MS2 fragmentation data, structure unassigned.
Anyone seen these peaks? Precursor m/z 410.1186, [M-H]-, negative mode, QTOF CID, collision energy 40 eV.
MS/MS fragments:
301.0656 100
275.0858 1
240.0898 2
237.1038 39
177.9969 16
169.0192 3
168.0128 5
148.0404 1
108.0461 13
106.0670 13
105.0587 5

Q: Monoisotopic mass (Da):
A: 411.1253
Q: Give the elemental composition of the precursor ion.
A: C21H20N3O4S-
Q: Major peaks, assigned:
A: 301.0656 C15H13N2O3S-, 177.9969 C8H4NO2S-, 168.0128 C7H6NO2S-, 108.0461 C6H6NO-, 106.0670 C7H8N-, 105.0587 C7H7N-
Q: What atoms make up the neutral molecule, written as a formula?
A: C21H21N3O4S
Q: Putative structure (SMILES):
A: Cc1cccc(NS(=O)(=O)c2cc(NC(=O)c3cc(C4CC4)on3)ccc2C)c1
Q: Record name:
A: 5-cyclopropyl-N-{4-methyl-3-[(3-methylphenyl)sulfamoyl]phenyl}-1,2-oxazole-3-carboxamide
